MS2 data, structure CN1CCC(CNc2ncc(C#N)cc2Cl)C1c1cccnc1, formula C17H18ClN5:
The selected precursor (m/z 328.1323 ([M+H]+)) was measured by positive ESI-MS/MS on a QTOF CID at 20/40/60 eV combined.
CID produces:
over 30%:
80.049; 96.081; 120.081; 163.124; 166.017; 328.133
5 to 30%:
92.050; 94.065; 103.029; 117.058; 118.065; 130.040; 130.066; 132.081; 136.990; 144.081; 175.124; 297.090
